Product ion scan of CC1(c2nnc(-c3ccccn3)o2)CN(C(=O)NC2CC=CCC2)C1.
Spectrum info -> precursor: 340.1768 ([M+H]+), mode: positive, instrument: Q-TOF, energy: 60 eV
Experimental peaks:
minor [≤ 5 %]: 79.055 [C6H7+], 92.050 [C6H6N+], 121.041 [C6H5N2O+]
intermediate [5–30 %]: 81.070 [C6H9+], 105.045 [C6H5N2+], 145.076 [C9H9N2+], 160.087 [C9H10N3+]
dominant [> 30 %]: 78.034 [C5H4N+], 117.058, 130.065, 131.073, 188.082 [C10H10N3O+]
